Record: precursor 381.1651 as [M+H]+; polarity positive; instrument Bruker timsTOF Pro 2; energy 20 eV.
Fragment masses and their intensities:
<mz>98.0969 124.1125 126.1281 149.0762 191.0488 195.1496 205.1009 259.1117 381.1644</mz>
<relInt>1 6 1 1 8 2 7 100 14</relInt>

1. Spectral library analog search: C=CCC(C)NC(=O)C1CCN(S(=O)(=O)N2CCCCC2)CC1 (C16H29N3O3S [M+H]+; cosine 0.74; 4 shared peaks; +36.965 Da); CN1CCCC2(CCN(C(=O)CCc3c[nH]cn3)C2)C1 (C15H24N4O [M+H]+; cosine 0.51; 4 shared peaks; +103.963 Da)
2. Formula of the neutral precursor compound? C19H25FN2O3S
3. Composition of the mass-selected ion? C19H26FN2O3S+
4. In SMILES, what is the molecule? O=C(C1CCC1c1ccc(F)cc1)N1CC(S(=O)(=O)NC2CCCC2)C1
